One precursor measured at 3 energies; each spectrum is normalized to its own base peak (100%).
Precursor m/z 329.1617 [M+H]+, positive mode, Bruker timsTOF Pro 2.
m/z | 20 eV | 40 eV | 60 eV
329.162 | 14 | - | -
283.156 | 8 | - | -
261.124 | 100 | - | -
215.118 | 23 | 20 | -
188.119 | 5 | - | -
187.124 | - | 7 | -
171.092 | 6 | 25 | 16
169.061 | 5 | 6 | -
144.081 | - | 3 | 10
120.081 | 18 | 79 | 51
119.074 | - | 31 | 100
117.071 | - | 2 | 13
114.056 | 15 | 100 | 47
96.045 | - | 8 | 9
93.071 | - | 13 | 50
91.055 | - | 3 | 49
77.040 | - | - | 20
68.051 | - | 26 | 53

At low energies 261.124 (C14H17N2O3+) dominates the spectrum; 119.074 (C8H9N+) does so at high energies.
Fragment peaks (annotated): 261.124 C14H17N2O3+, 215.118 C13H15N2O+, 171.092 C11H11N2+, 144.081 C10H10N+, 120.081 C8H10N+, 119.074 C8H9N+, 114.056 C5H8NO2+, 93.071 C7H9+. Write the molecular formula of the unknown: C17H20N4O3. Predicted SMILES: O=C(O)C1CCC(C(=O)NCc2ccc(Cn3cccn3)cc2)N1.
